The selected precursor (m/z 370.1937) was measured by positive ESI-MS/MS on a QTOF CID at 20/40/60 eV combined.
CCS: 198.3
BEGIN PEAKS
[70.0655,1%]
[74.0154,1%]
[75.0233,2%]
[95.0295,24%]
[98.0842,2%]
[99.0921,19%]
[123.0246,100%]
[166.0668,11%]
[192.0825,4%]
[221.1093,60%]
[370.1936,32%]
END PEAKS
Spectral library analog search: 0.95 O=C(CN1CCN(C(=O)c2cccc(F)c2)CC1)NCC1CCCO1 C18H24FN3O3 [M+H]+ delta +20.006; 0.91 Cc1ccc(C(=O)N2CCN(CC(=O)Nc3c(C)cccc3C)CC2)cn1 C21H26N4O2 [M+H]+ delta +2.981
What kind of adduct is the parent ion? [M+H]+
Possible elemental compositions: C19H29FNO3P (-1.3 ppm), C15H32ClN3O3S (+3.1 ppm), C21H24FN3O2 (+3.2 ppm), C12H28ClN7O4 (-7.3 ppm), C14H29F2N5S2 (+8.6 ppm); 50 CHNOPSFCl formulas within 10 ppm
Based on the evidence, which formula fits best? C21H24FN3O2
Which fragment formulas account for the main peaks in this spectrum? 221.1093 C12H14FN2O+; 192.0825 C11H11FNO+; 166.0668 C9H9FNO+; 123.0246 C7H4FO+; 99.0921 C5H11N2+; 95.0295 C6H4F+
Assign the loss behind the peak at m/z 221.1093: C9H11NO
Putative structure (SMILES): Cc1ccc(NC(=O)CN2CCN(C(=O)c3ccc(F)cc3)CC2)cc1C
Library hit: N-(3,4-dimethylphenyl)-2-[4-(4-fluorobenzoyl)piperazin-1-yl]acetamide
